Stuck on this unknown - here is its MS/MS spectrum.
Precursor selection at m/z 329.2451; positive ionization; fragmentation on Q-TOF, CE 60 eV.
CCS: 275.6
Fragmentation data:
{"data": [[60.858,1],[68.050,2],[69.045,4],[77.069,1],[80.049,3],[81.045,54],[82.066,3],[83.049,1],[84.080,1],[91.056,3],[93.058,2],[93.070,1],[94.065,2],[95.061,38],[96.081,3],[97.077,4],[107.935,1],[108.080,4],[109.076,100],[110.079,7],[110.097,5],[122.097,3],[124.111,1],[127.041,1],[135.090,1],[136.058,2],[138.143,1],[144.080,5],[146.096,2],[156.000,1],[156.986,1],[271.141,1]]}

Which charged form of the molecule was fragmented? [M+H]+. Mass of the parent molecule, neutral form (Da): 328.2375. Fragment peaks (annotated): 109.076 C6H9N2+; 95.061 C5H7N2+; 81.045 C4H5N2+. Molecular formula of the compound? C18H28N6. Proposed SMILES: CCn1ccnc1CN(Cc1c[nH]nc1C)C1CC12CCNCC2. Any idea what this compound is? N-[(1-ethyl-1H-imidazol-2-yl)methyl]-N-[(3-methyl-1H-pyrazol-4-yl)methyl]-6-azaspiro[2.5]octan-1-amine.
